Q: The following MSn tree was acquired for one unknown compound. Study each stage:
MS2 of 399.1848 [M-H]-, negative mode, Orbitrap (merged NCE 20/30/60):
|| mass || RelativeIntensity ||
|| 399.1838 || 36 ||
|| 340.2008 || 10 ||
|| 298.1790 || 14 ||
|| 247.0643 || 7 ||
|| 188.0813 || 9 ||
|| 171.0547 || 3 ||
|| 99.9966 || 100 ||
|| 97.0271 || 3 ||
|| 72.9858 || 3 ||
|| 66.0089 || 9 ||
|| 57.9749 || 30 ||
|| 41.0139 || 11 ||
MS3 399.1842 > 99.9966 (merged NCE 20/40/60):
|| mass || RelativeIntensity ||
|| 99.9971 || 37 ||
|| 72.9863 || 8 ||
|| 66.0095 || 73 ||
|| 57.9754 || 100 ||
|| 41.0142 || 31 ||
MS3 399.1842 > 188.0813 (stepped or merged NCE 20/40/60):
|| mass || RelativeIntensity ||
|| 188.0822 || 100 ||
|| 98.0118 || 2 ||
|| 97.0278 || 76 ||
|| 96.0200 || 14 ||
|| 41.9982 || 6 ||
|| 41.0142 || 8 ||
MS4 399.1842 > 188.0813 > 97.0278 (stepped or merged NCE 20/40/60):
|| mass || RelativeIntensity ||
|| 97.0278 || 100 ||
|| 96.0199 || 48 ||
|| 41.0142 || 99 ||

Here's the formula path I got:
C21H27N4O2S- -(C19H25NO2)-> C2H2N3S-
{"formula": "C21H28N4O2S", "smiles": "CC(C)C1CCC(C(=O)NC(Cc2ccccc2)C(=O)Nc2nncs2)CC1"}
